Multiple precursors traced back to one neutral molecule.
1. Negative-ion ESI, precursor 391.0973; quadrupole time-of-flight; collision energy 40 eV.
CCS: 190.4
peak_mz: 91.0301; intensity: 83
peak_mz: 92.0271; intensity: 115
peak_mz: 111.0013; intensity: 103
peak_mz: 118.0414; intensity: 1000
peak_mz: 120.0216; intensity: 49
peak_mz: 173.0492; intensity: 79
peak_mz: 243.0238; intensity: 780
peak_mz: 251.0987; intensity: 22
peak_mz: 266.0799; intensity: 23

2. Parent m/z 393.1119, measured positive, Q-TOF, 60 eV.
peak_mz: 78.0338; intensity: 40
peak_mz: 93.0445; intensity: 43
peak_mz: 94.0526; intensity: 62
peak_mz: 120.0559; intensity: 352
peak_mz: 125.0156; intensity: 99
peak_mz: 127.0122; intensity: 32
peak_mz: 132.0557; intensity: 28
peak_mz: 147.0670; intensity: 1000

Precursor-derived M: 392.1046 from 391.0973 as [M-H]-; 392.1046 from 393.1119 as [M+H]+.
Formula:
C21H17ClN4O2
Which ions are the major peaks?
from the [M+H]+ precursor, 147.0670 C7H7N4+; 125.0156 C7H6Cl+; 120.0559 C6H6N3+
Please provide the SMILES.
c1cccc(C(=O)NCc2nnc3ccccn23)c1OCc1ccc(Cl)cc1
Name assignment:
2-[(4-chlorophenyl)methoxy]-N-({[1,2,4]triazolo[4,3-a]pyridin-3-yl}methyl)benzamide
